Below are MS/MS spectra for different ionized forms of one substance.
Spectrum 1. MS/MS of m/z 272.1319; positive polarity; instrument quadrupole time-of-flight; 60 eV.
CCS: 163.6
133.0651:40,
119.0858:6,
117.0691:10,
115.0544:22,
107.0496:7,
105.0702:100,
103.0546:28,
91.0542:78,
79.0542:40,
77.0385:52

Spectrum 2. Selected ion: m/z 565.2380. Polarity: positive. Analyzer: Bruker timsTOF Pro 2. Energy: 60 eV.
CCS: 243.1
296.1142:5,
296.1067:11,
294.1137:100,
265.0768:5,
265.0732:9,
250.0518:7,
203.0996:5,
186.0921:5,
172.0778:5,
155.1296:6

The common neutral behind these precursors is 271.1246 from 272.1319 as [M+H]+, 271.1244 from 565.2380 as [2M+Na]+.
So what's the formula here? C13H21NO3S. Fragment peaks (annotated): from the [2M+Na]+ precursor, 294.1137 C13H21NNaO3S+, 250.0518 C10H13NNaO3S+. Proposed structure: CCOc1cc(C)c(C(C)C)cc1S(=O)(=O)NC.
